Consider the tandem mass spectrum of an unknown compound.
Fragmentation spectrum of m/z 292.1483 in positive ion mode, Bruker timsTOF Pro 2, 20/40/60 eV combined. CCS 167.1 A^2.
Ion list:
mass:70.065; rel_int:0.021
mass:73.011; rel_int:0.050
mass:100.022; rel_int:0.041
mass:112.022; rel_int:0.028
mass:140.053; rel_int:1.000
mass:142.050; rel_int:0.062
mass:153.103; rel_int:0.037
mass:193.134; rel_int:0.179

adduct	[M+H]+
fragments	193.134 C11H17N2O+; 140.053 C7H10NS+; 100.022 C4H6NS+
formula	C15H21N3OS
groups	secondary amine; thiazole
smiles	CC(C)(NCc1noc2c1CCCC2)c1nc(C)cs1
